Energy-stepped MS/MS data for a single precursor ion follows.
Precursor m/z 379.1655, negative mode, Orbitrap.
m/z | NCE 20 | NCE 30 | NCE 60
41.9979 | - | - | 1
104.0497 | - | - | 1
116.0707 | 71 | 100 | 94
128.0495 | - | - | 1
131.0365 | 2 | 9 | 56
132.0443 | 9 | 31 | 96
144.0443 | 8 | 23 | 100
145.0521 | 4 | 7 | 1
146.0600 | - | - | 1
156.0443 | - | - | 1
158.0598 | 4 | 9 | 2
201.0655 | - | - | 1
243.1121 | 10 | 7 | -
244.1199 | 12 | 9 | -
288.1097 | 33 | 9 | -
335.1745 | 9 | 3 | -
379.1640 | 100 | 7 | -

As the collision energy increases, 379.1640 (C22H23N2O4-) gives way to 144.0443 (C9H6NO-) as the dominant ion.
Adduct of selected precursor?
[M-H]-
Dominant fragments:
288.1097 C15H16N2O4-; 244.1199 C14H16N2O2-; 243.1121 C14H15N2O2-; 144.0443 C9H6NO-; 132.0443 C8H6NO-; 131.0365 C8H5NO-; 116.0707 C5H10NO2-
Anyone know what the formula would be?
C22H24N2O4
Assigned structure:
CC(C)C(NC(=O)Cn1ccc2ccc(OCc3ccccc3)cc21)C(=O)O
